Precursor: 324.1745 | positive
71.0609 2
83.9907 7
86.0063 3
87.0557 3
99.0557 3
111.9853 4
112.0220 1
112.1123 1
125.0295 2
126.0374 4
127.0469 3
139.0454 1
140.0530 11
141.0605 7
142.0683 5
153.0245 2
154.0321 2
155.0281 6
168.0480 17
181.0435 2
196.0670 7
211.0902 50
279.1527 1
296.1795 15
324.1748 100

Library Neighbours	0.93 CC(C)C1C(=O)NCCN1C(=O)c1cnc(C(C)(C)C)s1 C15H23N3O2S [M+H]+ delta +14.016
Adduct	[M+H]+
Neutral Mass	323.1667
Candidate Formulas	C16H25N3O2S (+1.5 ppm), C13H23F2N3O4 (+4.8 ppm), C18H23F2NO2 (-7.6 ppm), C13H29N3O2S2 (-9.0 ppm), C12H21N9S (+9.8 ppm); 28 CHNOPSFCl formulas within 10 ppm
Formula	C16H25N3O2S
Neutral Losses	CO (carbon monoxide) to 296.1795
Smiles	CC(C)CC1C(=O)NCCN1C(=O)c1cnc(C(C)(C)C)s1
Instrument	Bruker timsTOF Pro 2
Collision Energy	20/40/60 eV combined
Ccs	182.0
